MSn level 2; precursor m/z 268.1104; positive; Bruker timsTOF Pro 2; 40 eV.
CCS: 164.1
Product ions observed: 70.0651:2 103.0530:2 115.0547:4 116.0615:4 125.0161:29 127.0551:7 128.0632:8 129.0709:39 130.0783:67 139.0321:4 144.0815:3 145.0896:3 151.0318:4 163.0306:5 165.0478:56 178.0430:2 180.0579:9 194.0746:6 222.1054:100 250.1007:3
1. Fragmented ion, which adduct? [M+H]+
2. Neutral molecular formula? C14H18ClNO2
3. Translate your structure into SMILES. CC(C)(O)C(=O)N1CCC(c2ccc(Cl)cc2)C1
4. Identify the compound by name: 1-[3-(4-chlorophenyl)pyrrolidin-1-yl]-2-hydroxy-2-methylpropan-1-one
